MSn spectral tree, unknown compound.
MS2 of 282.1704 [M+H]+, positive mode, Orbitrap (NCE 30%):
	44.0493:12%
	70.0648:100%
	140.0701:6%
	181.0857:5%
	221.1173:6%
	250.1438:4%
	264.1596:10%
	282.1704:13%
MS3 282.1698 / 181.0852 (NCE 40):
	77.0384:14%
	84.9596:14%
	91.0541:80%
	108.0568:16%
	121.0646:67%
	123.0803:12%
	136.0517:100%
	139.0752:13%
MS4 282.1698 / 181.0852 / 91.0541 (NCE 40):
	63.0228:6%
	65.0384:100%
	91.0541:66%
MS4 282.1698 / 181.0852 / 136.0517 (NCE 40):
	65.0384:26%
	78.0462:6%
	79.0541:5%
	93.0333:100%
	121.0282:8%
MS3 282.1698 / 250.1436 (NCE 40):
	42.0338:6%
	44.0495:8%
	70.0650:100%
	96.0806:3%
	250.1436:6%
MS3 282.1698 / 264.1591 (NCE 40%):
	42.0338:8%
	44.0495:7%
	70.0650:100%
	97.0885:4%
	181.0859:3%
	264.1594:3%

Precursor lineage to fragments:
C15H24NO4+, minus C5H11NO gives C10H13O3+, minus C3H6O3 gives C7H7+
C15H24NO4+, minus C5H11NO gives C10H13O3+, minus C2H5O gives C8H8O2+
C15H24NO4+, minus CH4O gives C14H20NO3+
C15H24NO4+, minus H2O gives C15H22NO3+
1. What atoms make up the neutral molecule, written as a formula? C15H23NO4
2. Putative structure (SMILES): COc1cc(OC)c(C2CCN(C)CC2O)c(OC)c1
